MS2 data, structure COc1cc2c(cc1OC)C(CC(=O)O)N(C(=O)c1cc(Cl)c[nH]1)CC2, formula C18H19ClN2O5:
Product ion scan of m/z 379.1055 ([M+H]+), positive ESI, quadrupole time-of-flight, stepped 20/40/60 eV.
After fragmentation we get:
strong (>30%): 192.1026 [C11H14NO2+] 234.1133 [C13H16NO3+]
medium (5-30%): 176.0742 177.0801 189.0919 [C12H13O2+] 191.1072 [C12H15O2+] 208.1336 [C12H18NO2+] 216.1022 [C13H14NO2+] 217.0901 252.1237 [C13H18NO4+] 319.0846 [C16H16ClN2O3+] 361.0950 [C18H18ClN2O4+]
